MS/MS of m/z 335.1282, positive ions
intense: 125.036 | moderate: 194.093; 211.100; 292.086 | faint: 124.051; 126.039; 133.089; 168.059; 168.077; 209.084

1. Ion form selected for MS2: [M+H]+
2. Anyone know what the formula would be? C16H19ClN4O2
3. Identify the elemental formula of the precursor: C16H20ClN4O2+
4. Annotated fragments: 292.086 C14H15ClN3O2+, 211.100 C11H16ClN2+, 194.093 C9H12N3O2+, 168.059 C9H11ClN+
5. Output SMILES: Cc1c(Cl)cccc1N1CCN(C(=O)c2cc(O)n(C)n2)CC1
6. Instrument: Bruker timsTOF Pro 2
7. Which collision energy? 40 eV
